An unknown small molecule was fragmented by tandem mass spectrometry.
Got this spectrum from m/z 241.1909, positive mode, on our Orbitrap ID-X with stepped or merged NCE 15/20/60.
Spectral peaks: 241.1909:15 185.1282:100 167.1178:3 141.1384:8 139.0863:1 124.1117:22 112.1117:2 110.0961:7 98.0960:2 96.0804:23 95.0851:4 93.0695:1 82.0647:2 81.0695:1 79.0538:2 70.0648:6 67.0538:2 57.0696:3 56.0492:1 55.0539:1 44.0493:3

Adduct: [M+H]+
Formula: C13H24N2O2
Smiles: CC(C)(C)OC(=O)N1CCC2NCCCC2C1
